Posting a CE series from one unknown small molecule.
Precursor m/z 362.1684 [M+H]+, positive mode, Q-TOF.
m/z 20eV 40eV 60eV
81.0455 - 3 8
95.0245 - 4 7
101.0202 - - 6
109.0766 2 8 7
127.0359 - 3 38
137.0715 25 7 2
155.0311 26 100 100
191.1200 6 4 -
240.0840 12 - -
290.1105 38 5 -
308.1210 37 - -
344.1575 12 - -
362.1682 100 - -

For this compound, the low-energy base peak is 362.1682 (C19H22F2N3O2+) and the high-energy base peak is 155.0311 (C8H5F2O+).
fragments	344.1575 C19H20F2N3O+, 308.1210 C15H16F2N3O2+, 290.1105 C15H14F2N3O+, 240.0840 C12H12F2NO2+, 155.0311 C8H5F2O+, 137.0715 C7H9N2O+, 127.0359 C7H5F2+
formula	C19H21F2N3O2
smiles	Cc1ccc(F)c(C(=O)NC2CCOC2c2ccnn2CC2CC2)c1F
name	rac-N-[(2R,3R)-2-[1-(cyclopropylmethyl)-1H-pyrazol-5-yl]oxolan-3-yl]-2,6-difluoro-3-methylbenzamide
